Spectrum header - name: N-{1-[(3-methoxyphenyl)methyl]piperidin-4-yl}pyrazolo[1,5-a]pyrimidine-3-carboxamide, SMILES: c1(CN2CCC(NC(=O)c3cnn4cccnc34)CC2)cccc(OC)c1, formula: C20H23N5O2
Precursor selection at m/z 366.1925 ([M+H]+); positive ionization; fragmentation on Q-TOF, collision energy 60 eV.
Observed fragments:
65.039	2	C5H5+
77.039	14	C6H5+
78.046	8	C6H6+
82.065	2	C5H8N+
91.054	49	C7H7+
106.041	5
118.040	14	C6H4N3+
121.065	100	C8H9O+
145.051	5	C7H5N4+
146.035	72	C7H4N3O+
